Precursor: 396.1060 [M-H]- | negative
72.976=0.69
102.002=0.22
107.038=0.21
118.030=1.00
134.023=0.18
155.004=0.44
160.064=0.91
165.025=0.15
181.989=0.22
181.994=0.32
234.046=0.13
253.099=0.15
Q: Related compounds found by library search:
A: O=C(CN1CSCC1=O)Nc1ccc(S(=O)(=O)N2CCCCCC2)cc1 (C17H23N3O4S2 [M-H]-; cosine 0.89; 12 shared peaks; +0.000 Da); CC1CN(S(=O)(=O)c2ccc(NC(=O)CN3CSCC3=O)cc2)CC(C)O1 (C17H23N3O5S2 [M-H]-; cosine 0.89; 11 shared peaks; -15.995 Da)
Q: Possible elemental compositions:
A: C16H23Cl2F2N3O2 (-0.7 ppm), C17H23N3O4S2 (+0.7 ppm), C20H20ClN5S (+1.2 ppm), C16H19F4NO6 (-4.0 ppm); 160 CHNOPSFCl formulas within 10 ppm
Q: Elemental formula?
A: C17H23N3O4S2
Q: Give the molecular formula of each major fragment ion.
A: 155.004 C6H5NO2S-; 118.030 C7H4NO-; 72.976 C2HOS-
Q: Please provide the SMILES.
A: CC1CCN(S(=O)(=O)c2ccc(NC(=O)CN3CSCC3=O)cc2)CC1
Q: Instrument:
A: Bruker timsTOF Pro 2
Q: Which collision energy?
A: 60 eV
Q: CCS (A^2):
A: 200.7
